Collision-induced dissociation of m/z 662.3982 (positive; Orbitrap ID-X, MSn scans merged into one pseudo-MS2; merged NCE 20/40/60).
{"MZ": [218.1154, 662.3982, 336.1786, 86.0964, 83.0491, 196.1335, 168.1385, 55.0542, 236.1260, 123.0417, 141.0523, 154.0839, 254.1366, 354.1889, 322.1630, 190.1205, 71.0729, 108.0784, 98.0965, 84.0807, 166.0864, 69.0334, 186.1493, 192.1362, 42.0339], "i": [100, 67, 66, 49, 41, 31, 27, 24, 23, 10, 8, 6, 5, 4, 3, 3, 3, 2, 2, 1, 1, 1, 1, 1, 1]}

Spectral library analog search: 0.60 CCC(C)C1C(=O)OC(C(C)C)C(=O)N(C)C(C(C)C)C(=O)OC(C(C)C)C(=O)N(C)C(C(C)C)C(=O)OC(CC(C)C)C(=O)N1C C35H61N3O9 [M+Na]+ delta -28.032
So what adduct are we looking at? [M+Na]+
Predicted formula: C33H57N3O9
Elucidated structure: CC(C)C1OC(=O)C(C(C)C)N(C)C(=O)C(C(C)C)OC(=O)C(C(C)C)N(C)C(=O)C(C(C)C)OC(=O)C(C(C)C)N(C)C1=O
What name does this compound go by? Enniatin B
Where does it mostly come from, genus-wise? Fusarium
